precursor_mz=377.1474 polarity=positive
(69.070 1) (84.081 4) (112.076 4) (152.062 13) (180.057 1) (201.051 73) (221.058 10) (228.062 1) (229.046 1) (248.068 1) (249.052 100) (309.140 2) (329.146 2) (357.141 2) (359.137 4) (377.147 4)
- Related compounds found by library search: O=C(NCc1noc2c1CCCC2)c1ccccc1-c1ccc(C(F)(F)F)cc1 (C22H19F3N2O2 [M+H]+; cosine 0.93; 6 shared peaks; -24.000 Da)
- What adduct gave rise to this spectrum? [M+H]+
- What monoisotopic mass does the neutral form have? 376.1399
- Candidate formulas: C20H19F3N2O2 (+0.7 ppm), C17H29ClN2OS2 (-2.3 ppm), C18H24F3O3P (-3.7 ppm); 57 CHNOPSFCl formulas within 5 ppm
- Suggest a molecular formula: C20H19F3N2O2
- Main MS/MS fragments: 249.052 C14H8F3O+, 201.051 C13H7F2+, 152.062 C12H8+
- Resolved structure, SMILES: O=C(NC1CCCCNC1=O)c1ccccc1-c1ccc(C(F)(F)F)cc1
- MS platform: Orbitrap ID-X
- Which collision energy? stepped or merged NCE 20/30/60
